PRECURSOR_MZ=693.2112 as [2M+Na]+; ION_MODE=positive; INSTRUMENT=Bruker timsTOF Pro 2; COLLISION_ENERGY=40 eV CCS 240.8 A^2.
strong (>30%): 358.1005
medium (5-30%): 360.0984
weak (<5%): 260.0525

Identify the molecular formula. C16H18FN3O2S
